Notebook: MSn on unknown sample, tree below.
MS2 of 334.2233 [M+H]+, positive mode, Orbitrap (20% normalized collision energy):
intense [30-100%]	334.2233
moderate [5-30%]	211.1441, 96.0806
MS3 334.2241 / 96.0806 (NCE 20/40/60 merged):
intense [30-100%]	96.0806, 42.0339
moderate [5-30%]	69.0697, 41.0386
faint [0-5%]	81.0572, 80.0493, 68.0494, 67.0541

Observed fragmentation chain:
C17H28N5O2+, minus C11H18N4O2 gives C6H10N+
Question: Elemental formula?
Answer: C17H27N5O2
Question: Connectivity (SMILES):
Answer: C1COCCN1C(=O)CN1CCC(N(C)c2cc(C)ncn2)CC1
